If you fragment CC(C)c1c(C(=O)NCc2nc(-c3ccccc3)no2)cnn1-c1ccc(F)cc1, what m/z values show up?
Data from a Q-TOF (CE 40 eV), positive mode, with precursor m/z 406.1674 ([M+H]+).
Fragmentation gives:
peak_mz	Abundance	label
122.0408	2
164.0872	6
175.0673	3
203.0981	5	C12H12FN2+
215.0615	4	C12H8FN2O+
216.0698	6
231.0936	100	C13H12FN2O+
260.1199	17	C14H15FN3O+
